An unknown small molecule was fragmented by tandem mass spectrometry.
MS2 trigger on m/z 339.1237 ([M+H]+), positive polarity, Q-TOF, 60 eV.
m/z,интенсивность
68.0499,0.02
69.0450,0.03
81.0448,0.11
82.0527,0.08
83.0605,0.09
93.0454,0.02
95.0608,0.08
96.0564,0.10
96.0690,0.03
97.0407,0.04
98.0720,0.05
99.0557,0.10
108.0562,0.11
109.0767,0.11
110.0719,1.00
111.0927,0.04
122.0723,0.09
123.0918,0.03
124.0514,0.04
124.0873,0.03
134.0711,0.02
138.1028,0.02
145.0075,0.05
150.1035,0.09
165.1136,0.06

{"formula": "C13H18N6O3S", "rdbe": "8", "smiles": "O=S(=O)(NC1CCCN(c2ccnn2C)C1=O)c1ccnn1C"}
